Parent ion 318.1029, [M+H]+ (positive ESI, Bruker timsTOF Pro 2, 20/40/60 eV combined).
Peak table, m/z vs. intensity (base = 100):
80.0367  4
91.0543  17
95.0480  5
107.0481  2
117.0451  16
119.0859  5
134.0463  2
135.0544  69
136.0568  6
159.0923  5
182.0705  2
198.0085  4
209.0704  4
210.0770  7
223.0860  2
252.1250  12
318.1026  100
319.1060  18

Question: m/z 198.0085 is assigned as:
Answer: C5H4N5O2S+
Question: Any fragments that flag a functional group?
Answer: 91.0543 = benzyl/tropylium
Question: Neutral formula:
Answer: C14H15N5O2S
Question: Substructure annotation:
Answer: aniline nitrogen, sulfonamide, benzene ring, pyrimidine
Question: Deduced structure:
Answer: N(c1nc2ncccn2n1)S(=O)(=O)c1ccc(CCC)cc1
